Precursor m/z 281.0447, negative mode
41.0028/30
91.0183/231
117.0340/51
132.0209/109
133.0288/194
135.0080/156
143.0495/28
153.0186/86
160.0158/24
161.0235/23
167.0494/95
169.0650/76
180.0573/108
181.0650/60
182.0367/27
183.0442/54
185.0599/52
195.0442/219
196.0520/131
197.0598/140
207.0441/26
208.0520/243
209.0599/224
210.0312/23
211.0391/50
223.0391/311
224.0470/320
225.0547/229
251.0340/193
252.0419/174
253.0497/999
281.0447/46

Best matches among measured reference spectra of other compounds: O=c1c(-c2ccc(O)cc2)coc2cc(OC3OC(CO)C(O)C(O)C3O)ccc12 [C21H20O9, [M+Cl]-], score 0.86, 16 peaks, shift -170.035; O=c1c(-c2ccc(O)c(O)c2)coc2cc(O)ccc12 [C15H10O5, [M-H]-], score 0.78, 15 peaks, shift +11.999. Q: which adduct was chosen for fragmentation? [M-H]-. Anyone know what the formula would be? C16H10O5. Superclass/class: Phenylpropanoids and polyketides > Isoflavonoids. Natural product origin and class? Shikimates and Phenylpropanoids; Isoflavonoids; Isoflavones. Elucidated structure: O=c1c(-c2ccc3c(c2)OCO3)coc2cc(O)ccc12. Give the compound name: Pseudobaptigenin. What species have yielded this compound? Trifolium pratense, Spatholobus suberectus, Dalbergia spruceana, Dalbergia frutescens. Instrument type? Orbitrap ID-X. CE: NCE 60%.
